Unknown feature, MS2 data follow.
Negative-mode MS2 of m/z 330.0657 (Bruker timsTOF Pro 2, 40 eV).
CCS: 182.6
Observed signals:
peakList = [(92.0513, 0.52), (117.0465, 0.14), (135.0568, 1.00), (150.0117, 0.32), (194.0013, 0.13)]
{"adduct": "[M-H]-", "fragments": "150.0117 C8H5ClN-, 135.0568 C7H7N2O-, 92.0513 C6H6N-", "formula": "C16H14ClN3O3", "smiles": "NC(=O)c1ccc(NC(=O)CNC(=O)c2cccc(Cl)c2)cc1"}
